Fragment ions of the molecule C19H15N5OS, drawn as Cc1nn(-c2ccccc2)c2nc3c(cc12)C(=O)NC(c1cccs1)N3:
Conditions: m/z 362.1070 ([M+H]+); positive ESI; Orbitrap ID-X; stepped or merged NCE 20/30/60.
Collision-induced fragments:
112.0214 (6) 128.0496 (3) 155.0605 (11) 169.0763 (4) 182.0715 (8) 196.0871 (41) 206.0716 (4) 223.0981 (7) 251.0924 (100) 345.0800 (4) 362.1065 (31)
